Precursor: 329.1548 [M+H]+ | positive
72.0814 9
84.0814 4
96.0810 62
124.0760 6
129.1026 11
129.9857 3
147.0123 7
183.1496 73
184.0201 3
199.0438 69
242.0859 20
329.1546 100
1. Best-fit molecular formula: C15H22ClFN4O
2. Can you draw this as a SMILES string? CCCNC(=O)CN1CCC(Nc2ncc(Cl)cc2F)CC1
3. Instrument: Bruker timsTOF Pro 2
4. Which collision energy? 20/40/60 eV combined
